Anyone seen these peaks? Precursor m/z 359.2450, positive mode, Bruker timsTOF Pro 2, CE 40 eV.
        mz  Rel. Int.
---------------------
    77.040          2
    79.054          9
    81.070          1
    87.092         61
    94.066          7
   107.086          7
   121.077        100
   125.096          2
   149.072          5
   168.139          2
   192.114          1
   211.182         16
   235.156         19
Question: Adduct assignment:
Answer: [M+H]+
Question: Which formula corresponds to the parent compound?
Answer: C20H30N4O2
Question: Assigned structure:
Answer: n1cc2c([nH]1)CCC(C(=O)N1CCN(C(=O)CCC3CCCC3)CC1)C2
Question: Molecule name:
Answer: 3-cyclopentyl-1-[4-(4,5,6,7-tetrahydro-1H-indazole-5-carbonyl)piperazin-1-yl]propan-1-one
